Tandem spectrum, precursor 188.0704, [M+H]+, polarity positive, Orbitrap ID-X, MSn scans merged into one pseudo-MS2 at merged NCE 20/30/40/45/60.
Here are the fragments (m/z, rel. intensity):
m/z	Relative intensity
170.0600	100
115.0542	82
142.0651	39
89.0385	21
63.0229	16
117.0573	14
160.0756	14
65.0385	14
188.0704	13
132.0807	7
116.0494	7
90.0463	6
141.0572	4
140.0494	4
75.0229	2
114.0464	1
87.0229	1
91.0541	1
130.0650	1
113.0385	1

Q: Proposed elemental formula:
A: C11H9NO2
Q: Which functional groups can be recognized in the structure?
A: carboxylic acid, benzene ring, pyridine
Q: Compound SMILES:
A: Cc1ccc2cccc(C(=O)O)c2n1
Q: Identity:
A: 2-methylquinoline-8-carboxylic Acid
